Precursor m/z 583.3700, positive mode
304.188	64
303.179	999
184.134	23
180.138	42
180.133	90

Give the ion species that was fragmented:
[2M+Na]+
What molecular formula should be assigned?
C14H24N4O2
Substructures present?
urea, pyrazole
Name:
3-(1-methyl-1H-pyrazol-4-yl)-1-[(oxan-2-yl)methyl]-1-propylurea
Structure, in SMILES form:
CCCN(CC1CCCCO1)C(=O)Nc1cnn(C)c1
MS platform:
Bruker timsTOF Pro 2
Energy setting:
60 eV
Collision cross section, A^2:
245.4
